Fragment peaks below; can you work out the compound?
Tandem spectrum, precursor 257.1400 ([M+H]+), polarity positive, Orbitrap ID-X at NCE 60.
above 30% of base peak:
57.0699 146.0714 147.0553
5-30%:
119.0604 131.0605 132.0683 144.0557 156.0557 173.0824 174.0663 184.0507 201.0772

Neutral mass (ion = [M+H]+): 257.1400 - 1.0073 = 256.1327 Da.
5 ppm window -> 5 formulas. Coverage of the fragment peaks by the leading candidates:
C6H18ClFN8 +0.1 ppm, 33%
C14H16N4O +1.2 ppm, 100%
C14H24S2 +3.0 ppm, 20%
Note: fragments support C14H16N4O best. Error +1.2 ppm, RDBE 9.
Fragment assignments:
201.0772 C10H9N4O+, loss of butene (C4H8)
184.0507 C10H6N3O+, loss of C4H11N
173.0824 C9H9N4+, loss of C5H8O
57.0699 C4H9+, loss of C10H8N4O; butyl cation
In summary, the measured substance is CC(C)(C)n1cc(-c2cccc3[nH]c(=O)[nH]c23)cn1, of composition C14H16N4O.
